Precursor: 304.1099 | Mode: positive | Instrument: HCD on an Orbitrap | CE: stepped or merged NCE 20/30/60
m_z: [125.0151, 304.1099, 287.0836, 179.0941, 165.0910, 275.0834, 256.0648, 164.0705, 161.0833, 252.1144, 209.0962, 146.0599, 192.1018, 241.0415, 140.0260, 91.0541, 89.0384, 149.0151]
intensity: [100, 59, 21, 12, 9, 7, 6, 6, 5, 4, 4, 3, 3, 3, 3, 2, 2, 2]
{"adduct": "[M+H]+", "neutral_mass": "303.1026", "precursor_ion": "C17H19ClNO2+", "fragments": "287.0836 C17H16ClO2+; 275.0834 C16H16ClO2+; 179.0941 C10H13NO2+; 165.0910 C10H13O2+; 125.0151 C7H6Cl+", "neutral_losses": "H3N (ammonia) to 287.0836", "diagnostic_ions": "125.0151 = chlorobenzyl", "formula": "C17H18ClNO2", "rdbe": "9", "groups": "methoxy; secondary amine; benzene ring; aryl chloride", "smiles": "COc1cc2c(cc1OC)C(c1ccc(Cl)cc1)NCC2"}
